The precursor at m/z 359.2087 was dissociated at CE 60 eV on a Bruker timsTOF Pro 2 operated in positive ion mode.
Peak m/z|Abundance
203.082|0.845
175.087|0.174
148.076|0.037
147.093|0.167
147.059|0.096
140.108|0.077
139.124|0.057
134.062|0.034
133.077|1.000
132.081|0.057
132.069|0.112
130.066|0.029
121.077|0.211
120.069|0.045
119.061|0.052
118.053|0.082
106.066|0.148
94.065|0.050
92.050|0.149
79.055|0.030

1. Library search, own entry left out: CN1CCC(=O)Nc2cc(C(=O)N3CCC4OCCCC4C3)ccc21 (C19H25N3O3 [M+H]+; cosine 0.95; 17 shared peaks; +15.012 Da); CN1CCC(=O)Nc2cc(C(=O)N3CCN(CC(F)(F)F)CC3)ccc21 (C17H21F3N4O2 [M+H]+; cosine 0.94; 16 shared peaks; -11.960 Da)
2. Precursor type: [M+H]+
3. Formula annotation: C19H26N4O3
4. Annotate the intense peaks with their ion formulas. 203.082 C11H11N2O2+, 133.077 C8H9N2+, 121.077 C7H9N2+
5. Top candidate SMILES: CC(CNC(=O)c1ccc2c(c1)NC(=O)CCN2C)N1CCCCC1=O
6. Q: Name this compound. 1-methyl-4-oxo-N-[2-(2-oxopiperidin-1-yl)propyl]-2,3,4,5-tetrahydro-1H-1,5-benzodiazepine-7-carboxamide
